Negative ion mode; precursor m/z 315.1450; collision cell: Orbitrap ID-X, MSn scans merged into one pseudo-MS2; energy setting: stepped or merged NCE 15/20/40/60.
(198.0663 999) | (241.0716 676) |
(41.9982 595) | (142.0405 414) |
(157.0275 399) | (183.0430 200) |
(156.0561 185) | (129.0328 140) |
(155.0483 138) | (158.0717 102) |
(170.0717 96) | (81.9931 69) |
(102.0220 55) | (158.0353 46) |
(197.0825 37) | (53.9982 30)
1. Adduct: [M-H]-
2. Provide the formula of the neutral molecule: C16H20N4O3
3. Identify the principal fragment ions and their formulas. 241.0716 C12H9N4O2-, 198.0663 C11H8N3O-, 183.0430 C10H5N3O-, 157.0275 C8H3N3O-, 156.0561 C9H6N3-, 142.0405 C8H4N3-, 129.0328 C7H3N3-, 41.9982 CNO-
4. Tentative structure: CC1Nc2cc(C#N)ccc2NC(=O)C1NC(=O)OC(C)(C)C
